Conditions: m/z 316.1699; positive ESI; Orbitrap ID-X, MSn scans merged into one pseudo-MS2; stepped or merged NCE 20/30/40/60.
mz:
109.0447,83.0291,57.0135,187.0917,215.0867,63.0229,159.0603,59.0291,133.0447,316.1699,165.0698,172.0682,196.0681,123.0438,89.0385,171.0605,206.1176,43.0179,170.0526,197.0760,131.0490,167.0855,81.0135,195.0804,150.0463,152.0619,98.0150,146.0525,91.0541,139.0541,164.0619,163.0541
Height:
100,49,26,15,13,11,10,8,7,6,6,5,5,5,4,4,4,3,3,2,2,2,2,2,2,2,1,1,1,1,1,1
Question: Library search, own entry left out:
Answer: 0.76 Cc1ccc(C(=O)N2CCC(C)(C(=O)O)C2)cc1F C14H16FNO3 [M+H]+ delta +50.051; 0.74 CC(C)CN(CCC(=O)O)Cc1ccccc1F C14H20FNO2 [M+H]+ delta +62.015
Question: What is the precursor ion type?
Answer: [M+H]+
Question: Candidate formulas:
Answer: C14H23ClFN5 (+0.1 ppm), C11H26FN3O4S (-0.6 ppm), C22H21NO (+1.0 ppm), C19H22FNO2 (-2.6 ppm), C12H22FN7S (-4.8 ppm); 15 CHNOPSFCl formulas within 5 ppm
Question: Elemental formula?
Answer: C19H22FNO2
Question: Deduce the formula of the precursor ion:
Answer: C19H23FNO2+
Question: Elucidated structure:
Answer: Fc1ccccc1COc1cccc(CNCC2CCCO2)c1
